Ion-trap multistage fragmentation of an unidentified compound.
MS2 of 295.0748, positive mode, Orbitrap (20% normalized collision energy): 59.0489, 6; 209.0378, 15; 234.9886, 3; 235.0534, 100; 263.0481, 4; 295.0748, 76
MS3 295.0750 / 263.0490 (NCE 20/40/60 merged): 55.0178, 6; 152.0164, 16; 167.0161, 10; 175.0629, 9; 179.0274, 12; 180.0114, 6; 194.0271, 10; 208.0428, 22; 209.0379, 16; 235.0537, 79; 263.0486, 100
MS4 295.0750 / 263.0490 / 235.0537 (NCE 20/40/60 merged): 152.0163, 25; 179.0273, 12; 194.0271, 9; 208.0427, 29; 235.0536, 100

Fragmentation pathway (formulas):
C13H15N2O4S+, minus CH4O gives C12H11N2O3S+, minus CO gives C11H11N2O2S+
adduct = [M+H]+
formula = C13H14N2O4S
smiles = O=C(Nc1nc2cc3c(cc2s1)OCCO3)C(C)OC
